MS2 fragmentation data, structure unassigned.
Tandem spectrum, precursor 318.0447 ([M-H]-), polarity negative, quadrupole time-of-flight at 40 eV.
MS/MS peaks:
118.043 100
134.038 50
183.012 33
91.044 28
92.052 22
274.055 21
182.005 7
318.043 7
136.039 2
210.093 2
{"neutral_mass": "319.0514", "precursor_ion": "C15H12NO5S-", "fragments": "274.055 C14H12NO3S-; 183.012 C8H7O3S-; 182.005 C8H6O3S-; 118.043 C8H6O-; 92.052 C6H6N-; 91.044 C6H5N-", "neutral_losses": "CO2 (carbon dioxide) to 274.055", "formula": "C15H13NO5S", "name": "3-(2,3-dihydro-1-benzofuran-5-sulfonamido)benzoic acid", "smiles": "O=C(O)c1cccc(NS(=O)(=O)c2ccc3c(c2)CCO3)c1"}
